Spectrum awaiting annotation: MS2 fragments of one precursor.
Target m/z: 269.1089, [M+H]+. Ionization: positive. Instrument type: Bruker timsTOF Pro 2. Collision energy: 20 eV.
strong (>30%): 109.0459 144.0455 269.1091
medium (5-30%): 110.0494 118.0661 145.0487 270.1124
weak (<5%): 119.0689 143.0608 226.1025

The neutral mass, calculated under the [M+H]+ assumption, is 269.1089 - 1.0073 = 268.1016 Da.
formula_candidates=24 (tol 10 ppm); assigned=C16H13FN2O; error=+1.6 ppm; rdbe=11
The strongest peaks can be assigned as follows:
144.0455 C9H6NO+, loss of C7H8FN
109.0459 C7H6F+, loss of C9H8N2O; fluorobenzyl
We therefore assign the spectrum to O=C(NCc1ccc(F)cc1)c1ccc2cc[nH]c2c1, a compound of formula C16H13FN2O.
